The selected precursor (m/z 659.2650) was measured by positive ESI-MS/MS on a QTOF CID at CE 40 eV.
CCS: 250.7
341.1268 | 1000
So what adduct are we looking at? [2M+Na]+. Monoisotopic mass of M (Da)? 318.1368. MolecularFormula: C20H18N2O2.
